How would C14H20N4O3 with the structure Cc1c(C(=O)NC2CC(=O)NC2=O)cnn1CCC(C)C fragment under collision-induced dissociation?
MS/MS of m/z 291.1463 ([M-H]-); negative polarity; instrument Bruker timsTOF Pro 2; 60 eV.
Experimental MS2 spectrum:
# >30%
96.010
# 5-30%
81.046,106.042,113.036,132.058,133.029,134.035,151.124
Ion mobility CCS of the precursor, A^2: 183.3
